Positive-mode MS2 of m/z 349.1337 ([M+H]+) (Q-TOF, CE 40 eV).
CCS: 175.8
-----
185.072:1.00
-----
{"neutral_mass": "348.1256", "formula": "C16H20N4O3S", "fragments": "185.072 C11H9N2O+", "smiles": "c1(-c2c(C(=O)N3CCN(S(C)(=O)=O)CC3)cnn2C)ccccc1"}
